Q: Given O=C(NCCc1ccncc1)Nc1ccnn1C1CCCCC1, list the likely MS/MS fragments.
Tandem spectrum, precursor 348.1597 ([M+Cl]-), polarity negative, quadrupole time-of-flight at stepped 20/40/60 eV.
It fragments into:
30-100%: [312.183 [C17H22N5O-]]
5-30%: [82.041 [C3H4N3-] / 164.120 [C9H14N3-] / 348.159]
0-5%: [207.126 [C10H15N4O-]]
CCS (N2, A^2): 262.7
